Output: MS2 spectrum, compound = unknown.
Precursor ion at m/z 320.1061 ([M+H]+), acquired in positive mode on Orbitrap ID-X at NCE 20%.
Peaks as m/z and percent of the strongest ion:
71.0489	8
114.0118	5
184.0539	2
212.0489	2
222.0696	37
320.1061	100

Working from [M+H]+: M = 320.1061 - 1.0073 = 319.0988 Da.
Of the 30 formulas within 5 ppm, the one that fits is C15H17N3O3S (-0.7 ppm, RDBE 9).
Can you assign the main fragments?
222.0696 C10H12N3OS+, loss of C5H6O2
114.0118 C3H4N3S+, loss of C12H14O3
71.0489 C4H7O+, loss of C11H11N3O2S
Correct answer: C(=O)(Nc1nnc(Cc2ccc(OC)cc2)s1)C1CCCO1 with formula C15H17N3O3S
